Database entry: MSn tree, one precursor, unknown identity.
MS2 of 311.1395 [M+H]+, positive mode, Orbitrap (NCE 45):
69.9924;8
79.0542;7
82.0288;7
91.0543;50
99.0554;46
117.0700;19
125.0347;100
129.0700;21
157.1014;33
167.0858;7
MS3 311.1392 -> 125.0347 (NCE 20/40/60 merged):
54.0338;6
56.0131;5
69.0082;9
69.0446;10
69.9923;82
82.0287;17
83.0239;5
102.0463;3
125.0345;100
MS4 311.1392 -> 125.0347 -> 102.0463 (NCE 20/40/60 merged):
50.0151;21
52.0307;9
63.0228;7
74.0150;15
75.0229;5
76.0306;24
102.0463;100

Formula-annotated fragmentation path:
C18H19N2O3+ -(C13H14O)-> C5H5N2O2+
1. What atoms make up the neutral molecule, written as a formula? C18H18N2O3
2. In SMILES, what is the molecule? Cc1cc(N2C(=O)C3CCC(c4ccccc4)CC3C2=O)no1
